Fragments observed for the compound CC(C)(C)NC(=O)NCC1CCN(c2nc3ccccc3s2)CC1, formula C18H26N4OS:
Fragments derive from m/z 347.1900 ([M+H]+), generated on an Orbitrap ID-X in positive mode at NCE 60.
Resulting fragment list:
	'57.0698': 8 = C4H9+
	'81.0698': 7 = C6H9+
	'151.0324': 10 = C7H7N2S+
	'163.0325': 35 = C8H7N2S+
	'177.0483': 16 = C9H9N2S+
	'203.0640': 7 = C11H11N2S+
	'231.0953': 85 = C13H15N2S+
	'274.1012': 100 = C14H16N3OS+
